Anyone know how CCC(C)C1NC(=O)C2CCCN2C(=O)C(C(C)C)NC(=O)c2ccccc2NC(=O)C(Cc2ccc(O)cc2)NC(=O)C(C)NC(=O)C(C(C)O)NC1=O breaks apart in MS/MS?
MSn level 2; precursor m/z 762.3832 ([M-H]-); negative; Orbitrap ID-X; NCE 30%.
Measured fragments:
Medium (5-30%): 179.082, 290.114, 328.164, 331.177, 333.155, 335.170, 718.354 [C37H48N7O8-]. Strong (above 30% of base peak): 236.103, 397.186, 551.262.
